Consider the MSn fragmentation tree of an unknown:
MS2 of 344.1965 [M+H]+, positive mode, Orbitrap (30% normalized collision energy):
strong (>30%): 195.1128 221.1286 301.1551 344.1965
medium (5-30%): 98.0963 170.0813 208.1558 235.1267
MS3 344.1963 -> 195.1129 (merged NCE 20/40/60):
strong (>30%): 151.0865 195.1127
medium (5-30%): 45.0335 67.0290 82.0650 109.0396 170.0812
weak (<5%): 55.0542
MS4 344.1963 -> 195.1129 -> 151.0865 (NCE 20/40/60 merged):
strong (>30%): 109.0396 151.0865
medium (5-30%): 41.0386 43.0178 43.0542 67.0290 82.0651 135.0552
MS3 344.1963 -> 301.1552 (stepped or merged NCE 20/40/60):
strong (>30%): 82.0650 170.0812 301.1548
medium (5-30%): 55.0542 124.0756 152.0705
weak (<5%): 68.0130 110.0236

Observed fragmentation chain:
C19H26N3O3+ -(C9H11NO)-> C10H15N2O2+ -(C2H4O)-> C8H11N2O+
C19H26N3O3+ -(C2H5N)-> C17H21N2O3+
Q: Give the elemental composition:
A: C19H25N3O3
Q: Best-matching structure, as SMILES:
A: COc1ccccc1N1CCN(C(=O)c2nc(C(C)C)oc2C)CC1
Q: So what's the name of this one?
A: 1-(2-METHOXYPHENYL)-4-[5-METHYL-2-(PROPAN-2-YL)-1,3-OXAZOLE-4-CARBONYL]PIPERAZINE
